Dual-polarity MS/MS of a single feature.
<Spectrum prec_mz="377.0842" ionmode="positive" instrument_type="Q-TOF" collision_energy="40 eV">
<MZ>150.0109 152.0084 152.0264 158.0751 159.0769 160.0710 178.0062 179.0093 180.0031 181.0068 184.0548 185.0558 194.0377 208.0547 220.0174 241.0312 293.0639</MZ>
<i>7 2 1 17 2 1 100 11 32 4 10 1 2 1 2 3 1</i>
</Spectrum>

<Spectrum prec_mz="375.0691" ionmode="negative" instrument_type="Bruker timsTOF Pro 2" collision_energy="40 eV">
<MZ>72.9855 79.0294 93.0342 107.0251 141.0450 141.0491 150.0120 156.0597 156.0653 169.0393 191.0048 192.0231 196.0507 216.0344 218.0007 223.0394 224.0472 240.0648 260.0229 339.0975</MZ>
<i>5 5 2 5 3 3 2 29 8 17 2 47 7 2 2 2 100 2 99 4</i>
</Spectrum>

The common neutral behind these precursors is 376.0769 from 377.0842 as [M+H]+; 376.0764 from 375.0691 as [M-H]-.
- Which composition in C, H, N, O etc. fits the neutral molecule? C17H17ClN4O2S
- Identify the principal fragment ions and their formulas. from the [M-H]- precursor, 169.0393 C10H5N2O-, 156.0597 C6H10N3S-, 107.0251 C5H3N2O-, 79.0294 C4H3N2-
- Proposed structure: Cc1onc(-c2ccccc2Cl)c1C(=O)Nc1nnc(CC(C)C)s1
